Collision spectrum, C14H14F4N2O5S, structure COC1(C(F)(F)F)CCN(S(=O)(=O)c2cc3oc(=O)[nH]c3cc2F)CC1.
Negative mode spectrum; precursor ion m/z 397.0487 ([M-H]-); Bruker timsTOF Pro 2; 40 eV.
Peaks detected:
- 151.007(100)
- 167.002(7)
- 214.969(8) C7H2FNO4S-
- 397.048(55) C14H13F4N2O5S-
CCS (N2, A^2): 179.0
